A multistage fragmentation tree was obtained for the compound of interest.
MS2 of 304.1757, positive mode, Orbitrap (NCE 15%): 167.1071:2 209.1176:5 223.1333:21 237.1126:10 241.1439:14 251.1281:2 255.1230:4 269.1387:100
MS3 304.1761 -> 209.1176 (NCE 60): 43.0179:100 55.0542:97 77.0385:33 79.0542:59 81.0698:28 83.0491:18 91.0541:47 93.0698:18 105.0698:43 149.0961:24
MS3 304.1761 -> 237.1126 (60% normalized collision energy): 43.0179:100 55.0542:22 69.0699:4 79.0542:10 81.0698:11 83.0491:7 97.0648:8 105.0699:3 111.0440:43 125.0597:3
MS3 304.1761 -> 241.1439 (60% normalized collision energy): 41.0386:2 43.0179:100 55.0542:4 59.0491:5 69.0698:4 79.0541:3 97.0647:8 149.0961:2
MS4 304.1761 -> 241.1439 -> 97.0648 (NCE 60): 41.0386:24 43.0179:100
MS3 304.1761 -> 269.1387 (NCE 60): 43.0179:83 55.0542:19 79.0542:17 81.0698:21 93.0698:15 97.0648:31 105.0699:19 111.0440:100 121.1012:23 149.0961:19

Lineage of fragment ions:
C14H26NO6+ -(C2H9NO3)-> C12H17O3+
C14H26NO6+ -(CH9NO2)-> C13H17O4+
C14H26NO6+ -(CH5NO2)-> C13H21O4+ -(C7H12O3)-> C6H9O+
C14H26NO6+ -(H5NO)-> C14H21O5+
Adduct	[M+NH4]+
Formula	C14H22O6
Class	Fatty Acyls / Fatty alcohols
Name	methyl 2-ethyl-4-[(3R,4R,5S)-5-hydroxy-4,5-dimethyl-2-oxooxolan-3-yl]-2-methyl-3-oxobutanoate
Smiles	CCC(C)(C(=O)CC1C(=O)OC(C)(O)C1C)C(=O)OC
Main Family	Pleosporaceae
